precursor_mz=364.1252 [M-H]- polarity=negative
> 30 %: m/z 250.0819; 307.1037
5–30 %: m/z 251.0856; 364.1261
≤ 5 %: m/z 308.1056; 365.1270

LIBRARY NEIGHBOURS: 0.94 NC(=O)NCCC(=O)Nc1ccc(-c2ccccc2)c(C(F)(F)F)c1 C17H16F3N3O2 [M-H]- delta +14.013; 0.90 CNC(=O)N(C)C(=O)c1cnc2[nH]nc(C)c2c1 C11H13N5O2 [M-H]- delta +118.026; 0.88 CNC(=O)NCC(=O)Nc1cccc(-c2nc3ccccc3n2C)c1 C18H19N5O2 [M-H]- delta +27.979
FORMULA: C16H20FN5O2S
PRECURSOR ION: C16H19FN5O2S-
FRAGMENTS: 307.1037 C14H16FN4OS-; 250.0819 C12H13FN3S-
RDBE: 9
SMILES: CNC(=O)NC(=O)CSc1nnc(-c2ccccc2F)n1CC(C)C
INSTRUMENT: Bruker timsTOF Pro 2
COLLISION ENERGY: 20 eV
CCS: 181.2
